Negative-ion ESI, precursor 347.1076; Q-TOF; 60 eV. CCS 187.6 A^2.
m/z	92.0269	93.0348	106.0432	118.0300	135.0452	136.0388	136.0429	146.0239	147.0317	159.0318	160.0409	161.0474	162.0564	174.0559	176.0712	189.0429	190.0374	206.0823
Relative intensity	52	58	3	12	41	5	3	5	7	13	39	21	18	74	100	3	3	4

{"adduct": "[M-H]-", "formula": "C17H20N2O4S", "precursor_ion": "C17H19N2O4S-", "fragments": "176.0712 C10H10NO2-, 174.0559 C10H8NO2-, 147.0317 C8H5NO2-, 146.0239 C8H4NO2-, 135.0452 C8H7O2-, 118.0300 C7H4NO-, 93.0348 C6H5O-, 92.0269 C6H4O-", "groups": "amide; methoxy; benzene ring; thiophene", "smiles": "N(C(=O)c1cccc(OCc2cccs2)c1)C(C)(COC)C(N)=O"}
